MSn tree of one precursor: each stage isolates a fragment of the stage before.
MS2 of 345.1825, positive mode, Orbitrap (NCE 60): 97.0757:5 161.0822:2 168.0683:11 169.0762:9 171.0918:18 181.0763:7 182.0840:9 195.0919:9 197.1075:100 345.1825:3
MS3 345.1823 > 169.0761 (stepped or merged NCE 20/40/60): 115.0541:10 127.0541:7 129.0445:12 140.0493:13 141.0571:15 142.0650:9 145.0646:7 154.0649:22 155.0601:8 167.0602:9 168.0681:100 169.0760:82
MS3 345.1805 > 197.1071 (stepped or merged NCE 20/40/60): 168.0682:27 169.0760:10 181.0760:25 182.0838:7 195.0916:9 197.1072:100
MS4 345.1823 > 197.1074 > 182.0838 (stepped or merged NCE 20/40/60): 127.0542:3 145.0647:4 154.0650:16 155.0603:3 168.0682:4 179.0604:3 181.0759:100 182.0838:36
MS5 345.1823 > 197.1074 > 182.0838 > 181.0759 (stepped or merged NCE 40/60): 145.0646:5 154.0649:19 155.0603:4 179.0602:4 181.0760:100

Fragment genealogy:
C20H21N6+ -(C9H12N4)-> C11H9N2+
C20H21N6+ -(C7H8N4)-> C13H13N2+ -(CH3)-> C12H10N2+ -(H)-> C12H9N2+
Which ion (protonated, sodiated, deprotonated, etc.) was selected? [M+H]+. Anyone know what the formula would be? C20H20N6. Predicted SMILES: Cn1c(N2CCC(c3ccc4cccnc4n3)CC2)nc2cccnc21.
